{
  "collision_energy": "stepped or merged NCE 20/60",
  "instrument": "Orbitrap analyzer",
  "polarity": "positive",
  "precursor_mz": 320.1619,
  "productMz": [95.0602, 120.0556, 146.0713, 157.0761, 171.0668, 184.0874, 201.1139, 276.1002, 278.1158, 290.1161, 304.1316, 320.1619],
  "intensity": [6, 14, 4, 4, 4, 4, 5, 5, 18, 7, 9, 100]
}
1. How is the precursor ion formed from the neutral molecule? [M+H]+
2. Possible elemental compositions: C17H17N7 (+0.3 ppm), C15H26ClNO4 (-1.3 ppm), C16H27ClFNS (+3.0 ppm); 15 CHNOPSFCl formulas within 5 ppm
3. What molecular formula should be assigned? C17H17N7
4. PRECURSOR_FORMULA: C17H18N7+
5. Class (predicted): Organoheterocyclic compounds > Diazines > Pyrimidines and pyrimidine derivatives
6. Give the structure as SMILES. c1cc(Nc2nccc(-c3cnc(N)nc3CC3CC3)n2)ccn1
7. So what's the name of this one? Pik-iii
